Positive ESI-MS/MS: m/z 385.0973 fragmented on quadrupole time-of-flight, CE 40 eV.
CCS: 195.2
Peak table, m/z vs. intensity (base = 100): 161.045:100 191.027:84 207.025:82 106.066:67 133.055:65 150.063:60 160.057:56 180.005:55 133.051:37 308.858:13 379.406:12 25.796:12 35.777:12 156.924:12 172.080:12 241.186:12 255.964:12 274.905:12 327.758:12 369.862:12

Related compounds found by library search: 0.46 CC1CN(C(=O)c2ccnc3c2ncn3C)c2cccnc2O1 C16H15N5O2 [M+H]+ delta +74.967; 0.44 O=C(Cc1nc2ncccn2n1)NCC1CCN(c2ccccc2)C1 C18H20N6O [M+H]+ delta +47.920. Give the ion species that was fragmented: [M+H]+. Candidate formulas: C26H12N2O2 (+0.4 ppm), C18H16N4O4S (+2.1 ppm), C11H18F6N4S2 (+6.0 ppm); 181 CHNOPSFCl formulas within 10 ppm. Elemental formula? C18H16N4O4S. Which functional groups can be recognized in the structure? amide; aniline nitrogen; sulfonamide; benzene ring; pyrazole. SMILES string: NC(=O)C1CN(S(=O)(=O)c2cnn(-c3ccccc3)c2)c2ccccc2O1.
